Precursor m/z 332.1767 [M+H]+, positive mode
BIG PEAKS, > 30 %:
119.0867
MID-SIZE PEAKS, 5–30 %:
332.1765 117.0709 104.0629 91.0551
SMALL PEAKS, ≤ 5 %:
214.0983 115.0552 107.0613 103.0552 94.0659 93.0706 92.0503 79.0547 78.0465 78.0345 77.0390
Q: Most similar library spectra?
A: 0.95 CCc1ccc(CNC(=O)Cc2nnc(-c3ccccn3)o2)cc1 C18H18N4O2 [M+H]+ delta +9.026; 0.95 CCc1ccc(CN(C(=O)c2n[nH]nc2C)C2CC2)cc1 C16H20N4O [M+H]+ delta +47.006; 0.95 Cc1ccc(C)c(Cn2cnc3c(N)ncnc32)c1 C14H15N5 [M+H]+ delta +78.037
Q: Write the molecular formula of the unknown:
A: C21H21N3O
Q: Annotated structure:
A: CCc1ccc(CN(Cc2cccnc2)C(=O)c2ccccn2)cc1
Q: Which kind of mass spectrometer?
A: Bruker timsTOF Pro 2
Q: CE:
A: stepped 20/40/60 eV
Q: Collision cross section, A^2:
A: 181.4
